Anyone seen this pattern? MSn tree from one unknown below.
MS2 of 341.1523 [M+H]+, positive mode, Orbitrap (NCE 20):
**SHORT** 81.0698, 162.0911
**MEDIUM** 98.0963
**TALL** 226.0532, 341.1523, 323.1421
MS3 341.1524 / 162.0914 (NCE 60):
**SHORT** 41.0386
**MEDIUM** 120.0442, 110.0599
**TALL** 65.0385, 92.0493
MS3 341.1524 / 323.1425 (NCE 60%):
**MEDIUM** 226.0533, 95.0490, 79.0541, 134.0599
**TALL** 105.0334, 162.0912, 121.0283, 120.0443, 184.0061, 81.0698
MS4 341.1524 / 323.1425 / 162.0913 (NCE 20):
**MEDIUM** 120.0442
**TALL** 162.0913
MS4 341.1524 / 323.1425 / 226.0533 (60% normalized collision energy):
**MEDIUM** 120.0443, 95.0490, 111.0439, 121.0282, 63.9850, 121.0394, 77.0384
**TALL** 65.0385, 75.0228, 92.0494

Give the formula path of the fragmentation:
C16H25N2O4S+, minus C6H13NO3S gives C10H12NO+
C16H25N2O4S+, minus H2O gives C16H23N2O3S+, minus C6H11NO2S gives C10H12NO+
C16H25N2O4S+, minus H2O gives C16H23N2O3S+, minus C6H11N gives C10H12NO3S+
Formula	C16H24N2O4S
Smiles	CC(C)NS(=O)(=O)c1ccc(C(=O)N2CCC(C)C(O)C2)cc1
